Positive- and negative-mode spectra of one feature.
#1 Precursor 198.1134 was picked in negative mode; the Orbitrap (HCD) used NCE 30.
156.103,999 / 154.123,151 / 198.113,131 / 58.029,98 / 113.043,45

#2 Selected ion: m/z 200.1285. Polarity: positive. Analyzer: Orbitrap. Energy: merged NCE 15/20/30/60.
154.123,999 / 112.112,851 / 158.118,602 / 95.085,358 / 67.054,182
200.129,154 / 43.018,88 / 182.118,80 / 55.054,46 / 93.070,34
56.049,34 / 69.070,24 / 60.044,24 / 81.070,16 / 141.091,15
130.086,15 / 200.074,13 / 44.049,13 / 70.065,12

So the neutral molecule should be 199.1207 from 198.1134 as [M-H]-, 199.1212 from 200.1285 as [M+H]+.
Formula: C10H17NO3
Fragments: from the [M-H]- precursor, 156.103 C8H14NO2-, 154.123 C9H16NO-, 58.029 C2H4NO-
Smiles: CC(=O)NC1(C(=O)O)CCCCCC1
